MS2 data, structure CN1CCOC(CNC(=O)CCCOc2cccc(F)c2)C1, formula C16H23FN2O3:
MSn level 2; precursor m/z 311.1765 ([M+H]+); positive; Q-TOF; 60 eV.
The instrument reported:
69.0340=47 (C4H5O+); 70.0657=60 (C4H8N+); 72.0810=58 (C4H10N+); 88.0762=76 (C4H10NO+); 95.0294=64 (C6H4F+); 97.0450=23 (C6H6F+); 114.0918=100 (C6H12NO+); 125.0402=61 (C7H6FO+)
